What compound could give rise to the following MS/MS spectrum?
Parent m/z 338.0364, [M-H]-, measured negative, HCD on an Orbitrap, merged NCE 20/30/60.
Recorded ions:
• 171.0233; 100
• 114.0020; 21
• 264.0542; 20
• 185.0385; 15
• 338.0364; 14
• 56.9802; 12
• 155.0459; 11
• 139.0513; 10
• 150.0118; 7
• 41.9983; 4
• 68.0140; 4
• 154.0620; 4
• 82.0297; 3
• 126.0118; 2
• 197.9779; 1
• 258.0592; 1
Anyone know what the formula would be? C14H14ClN3O3S. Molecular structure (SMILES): Cn1c(SCC(=O)Nc2ccc(Cl)cc2)cc(=O)n(C)c1=O. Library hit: N-(4-chlorophenyl)-2-[(1,3-dimethyl-2,6-dioxo-1,2,3,6-tetrahydro-4-pyrimidinyl)sulfanyl]acetamide.
